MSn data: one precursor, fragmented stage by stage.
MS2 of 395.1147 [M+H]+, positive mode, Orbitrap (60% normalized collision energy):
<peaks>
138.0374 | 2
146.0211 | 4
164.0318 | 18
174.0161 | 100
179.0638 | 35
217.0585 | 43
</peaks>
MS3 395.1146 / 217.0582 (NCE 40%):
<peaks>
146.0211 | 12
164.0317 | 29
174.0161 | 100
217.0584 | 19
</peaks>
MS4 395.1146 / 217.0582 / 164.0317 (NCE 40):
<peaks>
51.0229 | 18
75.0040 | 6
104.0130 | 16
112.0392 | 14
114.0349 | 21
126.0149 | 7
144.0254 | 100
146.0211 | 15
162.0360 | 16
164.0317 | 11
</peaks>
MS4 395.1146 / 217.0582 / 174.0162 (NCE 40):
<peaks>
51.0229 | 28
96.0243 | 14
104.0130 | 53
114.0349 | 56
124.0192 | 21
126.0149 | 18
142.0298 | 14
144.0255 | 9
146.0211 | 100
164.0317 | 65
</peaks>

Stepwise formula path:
C18H18F3N4OS+, minus C9H10N2S gives C9H8F3N2O+, minus C2H5N gives C7H3F3NO+
{"formula": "C18H17F3N4OS", "smiles": "Cc1nn(CCNC(=O)c2ccc(C(F)(F)F)nc2)c(C)c1-c1ccsc1"}
